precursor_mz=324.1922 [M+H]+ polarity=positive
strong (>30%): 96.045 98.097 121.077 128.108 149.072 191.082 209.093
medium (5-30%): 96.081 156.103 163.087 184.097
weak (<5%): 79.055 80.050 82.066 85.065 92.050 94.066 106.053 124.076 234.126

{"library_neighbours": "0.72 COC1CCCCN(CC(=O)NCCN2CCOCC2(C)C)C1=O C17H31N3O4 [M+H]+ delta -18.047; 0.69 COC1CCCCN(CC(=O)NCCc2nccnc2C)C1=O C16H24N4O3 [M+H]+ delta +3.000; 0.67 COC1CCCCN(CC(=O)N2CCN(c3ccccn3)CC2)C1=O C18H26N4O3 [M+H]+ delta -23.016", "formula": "C16H25N3O4", "fragments": "209.093 C10H13N2O3+; 191.082 C10H11N2O2+; 156.103 C8H14NO2+; 149.072 C8H9N2O+; 128.108 C7H14NO+; 121.077 C7H9N2+; 98.097 C6H12N+; 96.045 C5H6NO+", "rdbe": "6", "smiles": "C(C(=O)NCc1c(CC)noc1C)N1CCCCC(OC)C1=O", "instrument": "Bruker timsTOF Pro 2", "collision_energy": "40 eV", "ccs": "177.7"}
